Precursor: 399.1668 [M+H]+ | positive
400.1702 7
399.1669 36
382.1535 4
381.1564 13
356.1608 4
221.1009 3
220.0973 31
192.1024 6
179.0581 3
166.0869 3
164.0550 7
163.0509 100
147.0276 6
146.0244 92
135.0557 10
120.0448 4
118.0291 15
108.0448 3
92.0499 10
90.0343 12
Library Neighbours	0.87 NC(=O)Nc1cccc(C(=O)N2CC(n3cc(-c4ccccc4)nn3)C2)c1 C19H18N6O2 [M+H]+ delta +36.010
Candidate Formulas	C13H27F5N4S2 (-0.5 ppm), C20H22N4O5 (+1.3 ppm), C12H27Cl2F3N6O (+5.0 ppm); 123 CHNOPSFCl formulas within 10 ppm
Formula	C20H22N4O5
Fragments	220.0973 C12H14NO3+, 163.0509 C8H7N2O2+, 146.0244 C8H4NO2+
Smiles	COc1cc(OC)cc(N2CCC(NC(=O)c3cccc(NC(N)=O)c3)C2=O)c1
Instrument	Bruker timsTOF Pro 2
Collision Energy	stepped 20/40/60 eV
Ccs	205.0
